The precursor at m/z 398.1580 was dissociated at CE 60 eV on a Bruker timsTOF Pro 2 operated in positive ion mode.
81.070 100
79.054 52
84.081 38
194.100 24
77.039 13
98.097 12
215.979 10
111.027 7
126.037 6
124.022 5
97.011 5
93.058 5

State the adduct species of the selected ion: [M+H]+. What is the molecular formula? C18H27N3O3S2. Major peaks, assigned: 84.081 C5H10N+; 81.070 C6H9+; 79.054 C6H7+. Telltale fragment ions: 84.081 = tetrahydropyridinium (piperidine type). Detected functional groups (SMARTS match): sulfonamide; urea; piperidine; pyrrolidine; thiophene. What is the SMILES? C1C2CN(C(=O)NCCc3ccc(S(=O)(=O)N4CCCCC4)s3)C1(C)C2.
